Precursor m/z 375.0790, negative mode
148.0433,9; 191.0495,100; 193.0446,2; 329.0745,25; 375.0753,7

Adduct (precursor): [M+HCOO]-. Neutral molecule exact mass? 330.0805. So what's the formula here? C14H19ClN2O3S. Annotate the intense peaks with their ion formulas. 329.0745 C14H18ClN2O3S-, 191.0495 C6H11N2O3S-, 148.0433 C5H10NO2S-. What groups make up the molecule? sulfone; urea; benzene ring; aryl chloride. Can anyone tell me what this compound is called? 1-[2-(3-chlorophenyl)ethyl]-3-[(1,1-dioxo-1lambda6-thiolan-3-yl)methyl]urea. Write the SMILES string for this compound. O=C(NCCc1cccc(Cl)c1)NCC1CCS(=O)(=O)C1. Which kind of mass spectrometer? Bruker timsTOF Pro 2. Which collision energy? 20 eV. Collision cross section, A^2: 186.7.
